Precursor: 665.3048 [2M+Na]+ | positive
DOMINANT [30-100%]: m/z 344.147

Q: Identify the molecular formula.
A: C17H23NO5
Q: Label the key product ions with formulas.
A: 344.147 C17H23NNaO5+
Q: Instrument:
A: Bruker timsTOF Pro 2
Q: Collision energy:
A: 20 eV
Q: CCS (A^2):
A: 235.9
